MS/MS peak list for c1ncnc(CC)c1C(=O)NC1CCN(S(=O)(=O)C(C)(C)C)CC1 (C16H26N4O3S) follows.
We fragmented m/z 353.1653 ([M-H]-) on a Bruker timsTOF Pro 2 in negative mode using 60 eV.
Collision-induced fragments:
over 30%: 79.030,107.062,176.082 | 5 to 30%: 78.972,79.982,91.981,136.045,231.123
